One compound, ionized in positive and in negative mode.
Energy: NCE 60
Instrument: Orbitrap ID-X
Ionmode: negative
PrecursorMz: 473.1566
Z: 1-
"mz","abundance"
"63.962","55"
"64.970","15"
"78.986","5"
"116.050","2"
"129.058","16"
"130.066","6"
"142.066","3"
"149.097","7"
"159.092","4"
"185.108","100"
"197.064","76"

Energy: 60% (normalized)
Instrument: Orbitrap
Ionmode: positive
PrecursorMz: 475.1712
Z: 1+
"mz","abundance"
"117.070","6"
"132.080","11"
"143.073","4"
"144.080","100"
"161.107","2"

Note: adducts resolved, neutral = 474.1639 from 473.1566 as [M-H]-; 474.1639 from 475.1712 as [M+H]+.
Q: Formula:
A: C24H30N2O4S2
Q: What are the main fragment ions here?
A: from the [M-H]- precursor, 197.064 C10H13O2S-, 185.108 C12H13N2-, 129.058 C9H7N-, 64.970 HO2S-, 63.962 O2S-
Q: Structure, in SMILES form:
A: C1(NCCc2c[nH]c3ccccc23)CS(=O)(=O)CC1S(=O)(=O)c1ccc(C(C)(C)C)cc1
